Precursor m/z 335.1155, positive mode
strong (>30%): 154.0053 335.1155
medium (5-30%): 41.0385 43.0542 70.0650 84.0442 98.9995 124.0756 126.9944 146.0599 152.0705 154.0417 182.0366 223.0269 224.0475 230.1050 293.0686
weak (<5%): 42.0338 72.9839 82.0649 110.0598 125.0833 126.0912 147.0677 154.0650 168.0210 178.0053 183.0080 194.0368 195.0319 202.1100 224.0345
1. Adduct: [M+H]+
2. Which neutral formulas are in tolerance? C16H19N2O4P (-0.1 ppm), C17H19ClN2O3 (-0.6 ppm), C10H25Cl2N4O2P (-3.0 ppm), C10H16ClFN8O2 (+4.0 ppm); 36 CHNOPSFCl formulas within 5 ppm
3. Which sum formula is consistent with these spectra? C17H19ClN2O3
4. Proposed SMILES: Cc1nc(C(C)C)oc1C(=O)N1CC(C)Oc2c(Cl)cccc21
5. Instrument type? Orbitrap ID-X, MSn scans merged into one pseudo-MS2
6. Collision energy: NCE 20/40/45/60 merged
